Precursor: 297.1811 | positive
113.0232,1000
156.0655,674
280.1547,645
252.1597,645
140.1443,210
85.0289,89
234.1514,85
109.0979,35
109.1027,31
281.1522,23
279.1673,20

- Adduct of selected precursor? [M+H]+
- Mass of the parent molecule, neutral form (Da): 296.1736
- Which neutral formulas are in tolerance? C15H24N2O4 (+0.7 ppm), C13H26F2N2OS (+1.5 ppm), C18H23F3 (-4.6 ppm), C8H21FN8O3 (+5.9 ppm), C13H21FN6O (-7.6 ppm); 21 CHNOPSFCl formulas within 10 ppm
- Proposed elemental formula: C15H24N2O4
- Degree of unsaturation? 5
- What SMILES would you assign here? NC(=O)CN(CCC1CCCCC1)C(=O)C1CC1C(=O)O
- Instrument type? Bruker timsTOF Pro 2
- Energy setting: 20/40/60 eV combined
